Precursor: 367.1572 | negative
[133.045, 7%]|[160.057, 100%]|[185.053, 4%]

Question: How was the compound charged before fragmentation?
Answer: [M-H]-
Question: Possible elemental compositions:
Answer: C20H29FOS2 (+0.2 ppm), C20H21FN4O2 (-1.0 ppm), C13H26F2N6S2 (+4.4 ppm); 69 CHNOPSFCl formulas within 10 ppm
Question: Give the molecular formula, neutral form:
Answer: C20H21FN4O2
Question: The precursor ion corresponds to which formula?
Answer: C20H20FN4O2-
Question: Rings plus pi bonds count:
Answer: 12
Question: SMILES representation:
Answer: O=C(NC1CC(Cn2ccnc2)CC1O)c1c[nH]cc1-c1ccc(F)cc1
Question: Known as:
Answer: rac-4-(4-fluorophenyl)-N-[(1R,2R)-2-hydroxy-4-[(1H-imidazol-1-yl)methyl]cyclopentyl]-1H-pyrrole-3-carboxamide
Question: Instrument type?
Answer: Bruker timsTOF Pro 2
Question: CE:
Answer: 60 eV
Question: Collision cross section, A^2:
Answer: 219.0
